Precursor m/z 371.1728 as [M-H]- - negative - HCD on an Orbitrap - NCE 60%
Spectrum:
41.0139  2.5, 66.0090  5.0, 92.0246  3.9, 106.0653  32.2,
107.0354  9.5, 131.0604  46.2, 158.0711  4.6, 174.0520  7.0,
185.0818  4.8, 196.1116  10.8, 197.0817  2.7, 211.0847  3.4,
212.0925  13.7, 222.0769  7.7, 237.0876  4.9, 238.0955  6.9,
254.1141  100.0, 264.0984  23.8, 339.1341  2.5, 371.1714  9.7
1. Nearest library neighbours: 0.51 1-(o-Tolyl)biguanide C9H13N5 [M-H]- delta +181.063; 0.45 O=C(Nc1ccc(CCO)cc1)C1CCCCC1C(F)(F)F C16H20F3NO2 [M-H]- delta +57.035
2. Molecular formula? C20H20N8
3. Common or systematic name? GNF-Pf-285
4. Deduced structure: c1(Nc2ccc(C)cc2)nc2c(N)nnc(N)c2nc1Nc1ccc(C)cc1
